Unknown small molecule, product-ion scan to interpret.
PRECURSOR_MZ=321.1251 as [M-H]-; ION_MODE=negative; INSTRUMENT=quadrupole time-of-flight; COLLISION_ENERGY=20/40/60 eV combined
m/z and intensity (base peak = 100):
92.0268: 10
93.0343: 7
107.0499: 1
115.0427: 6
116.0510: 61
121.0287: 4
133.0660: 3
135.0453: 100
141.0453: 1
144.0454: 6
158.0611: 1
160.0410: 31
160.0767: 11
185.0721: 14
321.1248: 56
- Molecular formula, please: C19H18N2O3
- Structure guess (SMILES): O=C(c1cccc2cc[nH]c12)N1CCOC(c2cccc(O)c2)C1
